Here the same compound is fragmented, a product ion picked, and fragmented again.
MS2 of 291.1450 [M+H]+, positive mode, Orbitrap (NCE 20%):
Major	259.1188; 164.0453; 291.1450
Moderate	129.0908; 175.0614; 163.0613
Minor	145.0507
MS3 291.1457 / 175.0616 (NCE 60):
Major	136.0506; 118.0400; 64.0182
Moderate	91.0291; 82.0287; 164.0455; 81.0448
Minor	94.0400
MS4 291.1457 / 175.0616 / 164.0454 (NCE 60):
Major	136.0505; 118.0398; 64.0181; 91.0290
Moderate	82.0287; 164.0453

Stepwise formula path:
C14H19N4O3+, minus C6H12O2 gives C8H7N4O+
FORMULA: C14H18N4O3
SMILES: CC(C)(CCNC(=O)c1ccnc2nc[nH]c12)C(=O)OC
